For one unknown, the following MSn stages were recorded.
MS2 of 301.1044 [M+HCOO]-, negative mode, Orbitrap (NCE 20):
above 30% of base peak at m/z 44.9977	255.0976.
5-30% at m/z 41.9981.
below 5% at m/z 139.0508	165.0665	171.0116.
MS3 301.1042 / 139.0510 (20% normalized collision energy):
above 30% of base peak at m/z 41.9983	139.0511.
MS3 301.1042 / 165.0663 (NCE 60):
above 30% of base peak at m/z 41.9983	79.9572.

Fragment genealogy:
C12H17N2O7-, minus C6H10O5 gives C6H7N2O2-
C12H17N2O7-, minus C4H8O5 gives C8H9N2O2-
Empirical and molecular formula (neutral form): C11H16N2O5
Superclass/class: Pyrimidine 2-deoxyribonucleosides
Report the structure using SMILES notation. O1C(CO)C(O)CC1n1cc(CC)c(=O)[nH]c1=O
What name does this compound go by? edoxudine
